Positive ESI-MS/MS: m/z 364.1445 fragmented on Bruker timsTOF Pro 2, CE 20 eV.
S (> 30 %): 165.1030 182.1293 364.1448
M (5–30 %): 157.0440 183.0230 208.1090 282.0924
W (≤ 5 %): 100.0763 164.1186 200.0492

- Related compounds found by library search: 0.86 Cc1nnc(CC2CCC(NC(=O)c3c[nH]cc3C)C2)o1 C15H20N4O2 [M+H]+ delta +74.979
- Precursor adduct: [M+H]+
- Elemental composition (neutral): C16H21N5O3S
- From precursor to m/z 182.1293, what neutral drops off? C7H6N2O2S
- 2D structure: Cn1cc(C2OCCCC2NC(=O)Nc2nc3c(s2)COCC3)cn1
